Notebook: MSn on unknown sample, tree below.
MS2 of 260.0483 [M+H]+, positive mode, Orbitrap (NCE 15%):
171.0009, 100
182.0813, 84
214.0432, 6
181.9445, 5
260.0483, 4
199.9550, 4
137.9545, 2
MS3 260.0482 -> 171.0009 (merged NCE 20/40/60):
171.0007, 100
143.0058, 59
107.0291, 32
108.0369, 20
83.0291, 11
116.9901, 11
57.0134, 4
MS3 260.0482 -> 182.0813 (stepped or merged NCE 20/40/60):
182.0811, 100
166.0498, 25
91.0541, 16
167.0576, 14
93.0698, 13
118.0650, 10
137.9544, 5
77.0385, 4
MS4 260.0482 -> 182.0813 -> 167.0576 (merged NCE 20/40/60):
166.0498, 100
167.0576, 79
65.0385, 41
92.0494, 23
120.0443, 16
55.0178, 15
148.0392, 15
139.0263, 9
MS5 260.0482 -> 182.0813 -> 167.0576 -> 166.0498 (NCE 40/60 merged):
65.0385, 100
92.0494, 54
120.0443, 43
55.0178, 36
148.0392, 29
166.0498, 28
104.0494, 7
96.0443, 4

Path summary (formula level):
C11H12ClFNO3+ -(C3H7NO2)-> C8H5ClFO+
{"formula": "C11H11ClFNO3", "smiles": "Cc1cc(C(=O)NC(C)C(=O)O)c(Cl)cc1F"}
